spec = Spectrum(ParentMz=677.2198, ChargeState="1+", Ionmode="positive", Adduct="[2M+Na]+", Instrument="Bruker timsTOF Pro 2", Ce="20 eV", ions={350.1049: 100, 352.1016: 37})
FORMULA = C15H19ClFN3O2
PRECURSOR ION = C30H38Cl2F2N6NaO4+
